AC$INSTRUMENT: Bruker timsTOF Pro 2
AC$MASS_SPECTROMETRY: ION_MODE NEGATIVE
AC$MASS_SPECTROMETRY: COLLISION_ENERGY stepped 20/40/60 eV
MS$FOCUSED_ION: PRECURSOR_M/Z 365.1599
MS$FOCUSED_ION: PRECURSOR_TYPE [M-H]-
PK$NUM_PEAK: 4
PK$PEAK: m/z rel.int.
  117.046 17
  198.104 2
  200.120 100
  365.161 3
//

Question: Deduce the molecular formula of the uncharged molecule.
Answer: C18H21F3N4O
Question: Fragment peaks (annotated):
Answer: 200.120 C12H14N3-; 117.046 C7H5N2-
Question: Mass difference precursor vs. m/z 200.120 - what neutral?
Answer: C6H6F3NO
Question: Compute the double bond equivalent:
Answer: 9
Question: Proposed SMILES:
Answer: O=C(NC1CC(C(F)(F)F)C1)N1CCCCC1c1nc2ccccc2[nH]1
Question: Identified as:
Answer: 2-(1H-1,3-benzodiazol-2-yl)-N-[3-(trifluoromethyl)cyclobutyl]piperidine-1-carboxamide
